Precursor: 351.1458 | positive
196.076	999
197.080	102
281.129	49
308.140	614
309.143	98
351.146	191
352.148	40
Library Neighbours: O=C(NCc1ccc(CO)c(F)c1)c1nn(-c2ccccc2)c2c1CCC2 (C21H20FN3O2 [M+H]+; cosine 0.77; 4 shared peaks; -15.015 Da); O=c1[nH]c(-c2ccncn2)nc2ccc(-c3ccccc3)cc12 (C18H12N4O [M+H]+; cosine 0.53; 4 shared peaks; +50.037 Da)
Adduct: [M+H]+
Formula: C19H18N4O3
Fragments: 281.129 C17H17N2O2+, 196.076 C13H10NO+
Smiles: Cc1c(C(=O)N2CCOC(c3ncon3)C2)cccc1-c1ccccn1
Instrument: Bruker timsTOF Pro 2
Collision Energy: 20 eV
Ccs: 174.7
